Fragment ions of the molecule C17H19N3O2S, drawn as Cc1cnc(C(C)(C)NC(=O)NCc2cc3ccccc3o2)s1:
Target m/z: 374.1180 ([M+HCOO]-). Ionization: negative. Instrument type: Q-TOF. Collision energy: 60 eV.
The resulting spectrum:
strong (>30%): 119.051 [C8H7O-] 146.061 [C9H8NO-]
medium (5-30%): 93.033 106.042
CCS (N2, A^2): 194.1
